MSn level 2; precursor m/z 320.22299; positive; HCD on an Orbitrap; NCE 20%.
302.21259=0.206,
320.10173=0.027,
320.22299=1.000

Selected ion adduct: [M+H]+. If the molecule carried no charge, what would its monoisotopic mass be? 319.2147. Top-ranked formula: C19H29NO3. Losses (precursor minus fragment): H2O (water) to 302.21259. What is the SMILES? COc1cc2c(cc1OC)C1CC(O)C(CC(C)C)CN1CC2.
